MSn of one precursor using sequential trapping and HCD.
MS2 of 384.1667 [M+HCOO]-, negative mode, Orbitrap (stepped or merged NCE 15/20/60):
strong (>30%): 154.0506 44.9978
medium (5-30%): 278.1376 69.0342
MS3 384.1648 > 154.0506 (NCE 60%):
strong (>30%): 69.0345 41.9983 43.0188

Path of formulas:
C18H26NO8- -(C11H18O5)-> C7H8NO3-
Formula	C17H25NO6
Np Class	Alkaloids > Lysine alkaloids
Smiles	O=C1CC(CC(O)C2CC(C)(OC(C)=O)CC(C)C2=O)CC(=O)N1
Name	Acetoxycycloheximide
Reported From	Streptomyces pulveraceus
